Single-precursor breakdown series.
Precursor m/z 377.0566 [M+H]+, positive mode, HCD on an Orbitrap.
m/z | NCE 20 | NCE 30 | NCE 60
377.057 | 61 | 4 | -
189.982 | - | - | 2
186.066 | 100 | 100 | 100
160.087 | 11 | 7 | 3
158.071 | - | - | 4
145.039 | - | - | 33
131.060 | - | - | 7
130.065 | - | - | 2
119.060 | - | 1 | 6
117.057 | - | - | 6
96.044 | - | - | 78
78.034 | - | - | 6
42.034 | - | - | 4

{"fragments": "186.066 C10H8N3O+, 160.087 C9H10N3+", "formula": "C17H14Cl2N4O2", "smiles": "COc1c(Cl)cc(NC(=O)c2cnn(-c3ccccn3)c2C)cc1Cl"}
